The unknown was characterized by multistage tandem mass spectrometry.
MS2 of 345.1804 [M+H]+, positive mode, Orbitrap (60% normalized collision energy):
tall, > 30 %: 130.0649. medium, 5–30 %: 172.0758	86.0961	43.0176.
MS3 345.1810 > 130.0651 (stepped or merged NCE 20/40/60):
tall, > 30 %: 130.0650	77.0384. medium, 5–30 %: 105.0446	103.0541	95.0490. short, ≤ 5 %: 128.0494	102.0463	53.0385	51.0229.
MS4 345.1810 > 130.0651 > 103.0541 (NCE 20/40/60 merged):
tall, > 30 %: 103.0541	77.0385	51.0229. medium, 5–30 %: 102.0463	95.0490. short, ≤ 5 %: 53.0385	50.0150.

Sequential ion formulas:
C19H25N2O4+ -(C10H17NO4)-> C9H8N+ -(CHN)-> C8H7+
Formula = C19H24N2O4
Smiles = CC(=O)c1cn(CCC(=O)NC(CC(C)C)C(=O)O)c2ccccc12
